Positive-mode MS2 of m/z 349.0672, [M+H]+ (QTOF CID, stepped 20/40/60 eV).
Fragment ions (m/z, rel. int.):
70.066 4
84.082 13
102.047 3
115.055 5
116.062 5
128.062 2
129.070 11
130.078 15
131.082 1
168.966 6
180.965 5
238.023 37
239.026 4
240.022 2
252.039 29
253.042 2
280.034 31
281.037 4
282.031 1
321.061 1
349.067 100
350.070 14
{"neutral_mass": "348.0586", "formula": "C15H17BrN4O", "fragments": "280.034 C13H15BrNO+; 252.039 C12H15BrN+; 238.023 C11H13BrN+; 130.078 C10H10+; 84.082 C5H10N+", "diagnostic_ions": "84.082 = tetrahydropyridinium (piperidine type)", "rdbe": "9", "smiles": "O=C(Cn1ccnn1)N1CCC(c2cccc(Br)c2)CC1"}
